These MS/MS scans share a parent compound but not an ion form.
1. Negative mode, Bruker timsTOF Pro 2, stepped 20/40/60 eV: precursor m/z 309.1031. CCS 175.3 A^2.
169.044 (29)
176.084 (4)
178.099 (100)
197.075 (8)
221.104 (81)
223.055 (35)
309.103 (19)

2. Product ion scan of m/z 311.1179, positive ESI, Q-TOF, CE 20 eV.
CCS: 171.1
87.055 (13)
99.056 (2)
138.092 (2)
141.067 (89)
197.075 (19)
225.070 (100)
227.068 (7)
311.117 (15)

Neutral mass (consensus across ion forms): 310.1104 from 309.1031 as [M-H]-, 310.1106 from 311.1179 as [M+H]+
FORMULA	C13H18N4O3S
FRAGMENTS	from the [M+H]+ precursor, 225.070 C10H13N2O2S+, 197.075 C9H13N2OS+, 141.067 C6H9N2O2+, 87.055 C3H7N2O+
SMILES	CCCc1cc(O)nc(SC(C)C(=O)N2CCNC2=O)n1
